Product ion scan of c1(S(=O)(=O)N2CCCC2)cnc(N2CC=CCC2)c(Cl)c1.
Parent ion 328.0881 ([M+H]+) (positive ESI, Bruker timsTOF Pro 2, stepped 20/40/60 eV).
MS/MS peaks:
- Big peaks, >30%: 182.0613, 328.0897 [C14H19ClN3O2S+]
- Mid-size peaks, 5-30%: 82.0662 [C5H8N+], 140.0141, 141.0220 [C6H6ClN2+], 154.0317, 181.0533 [C9H10ClN2+], 199.0641, 247.0312 [C9H12ClN2O2S+], 274.0420 [C10H13ClN3O2S+]
- Small peaks, <5%: 111.9954 [C5H3ClN+], 119.0609 [C7H7N2+], 128.0141, 147.0925
Collision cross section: 175.3
